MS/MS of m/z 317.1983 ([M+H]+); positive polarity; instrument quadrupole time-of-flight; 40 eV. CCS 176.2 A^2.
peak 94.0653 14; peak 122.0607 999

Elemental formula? C17H24N4O2
Top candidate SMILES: CCc1nnc(CC2CCC(NC(=O)c3ccn(C)c3C)C2)o1
